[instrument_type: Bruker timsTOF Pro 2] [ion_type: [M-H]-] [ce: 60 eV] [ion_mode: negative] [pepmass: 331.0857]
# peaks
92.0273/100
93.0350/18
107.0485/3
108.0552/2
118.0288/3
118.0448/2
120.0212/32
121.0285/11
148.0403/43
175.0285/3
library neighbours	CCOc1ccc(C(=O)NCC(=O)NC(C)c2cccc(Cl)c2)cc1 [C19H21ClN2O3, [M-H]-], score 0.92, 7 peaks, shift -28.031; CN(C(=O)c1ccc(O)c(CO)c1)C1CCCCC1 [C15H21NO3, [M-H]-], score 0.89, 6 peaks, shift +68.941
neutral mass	332.0928
formula	C17H17ClN2O3
precursor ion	C17H16ClN2O3-
fragments	148.0403 C8H6NO2-; 121.0285 C7H5O2-; 118.0288 C7H4NO-; 93.0350 C6H5O-
groups	amide; methoxy; benzene ring; aryl chloride
name	N-[(3-chlorophenyl)methyl]-2-[(4-methoxyphenyl)formamido]acetamide
smiles	COc1ccc(C(=O)NCC(=O)NCc2cccc(Cl)c2)cc1
